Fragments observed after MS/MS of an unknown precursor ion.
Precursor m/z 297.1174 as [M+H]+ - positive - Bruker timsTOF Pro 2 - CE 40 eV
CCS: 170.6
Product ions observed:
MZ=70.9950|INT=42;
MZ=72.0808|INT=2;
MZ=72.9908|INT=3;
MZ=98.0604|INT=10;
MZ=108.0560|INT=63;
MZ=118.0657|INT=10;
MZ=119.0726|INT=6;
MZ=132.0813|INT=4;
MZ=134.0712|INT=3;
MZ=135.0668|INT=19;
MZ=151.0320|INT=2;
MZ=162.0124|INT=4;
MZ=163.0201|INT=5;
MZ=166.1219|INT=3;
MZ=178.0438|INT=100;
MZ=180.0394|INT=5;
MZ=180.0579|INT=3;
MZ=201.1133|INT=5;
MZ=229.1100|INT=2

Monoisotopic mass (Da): 296.1096
Main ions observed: 178.0438 C8H8N3S+; 119.0726 C8H9N+; 118.0657 C8H8N+
Determine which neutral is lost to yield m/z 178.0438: C8H9N
Give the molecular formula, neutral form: C16H16N4S
Rings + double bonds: 11
Report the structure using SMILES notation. Cn1cc(-c2nc(CN3CCc4ccccc43)cs2)cn1
Compound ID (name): 1-{[2-(1-methyl-1H-pyrazol-4-yl)-1,3-thiazol-4-yl]methyl}-2,3-dihydro-1H-indole
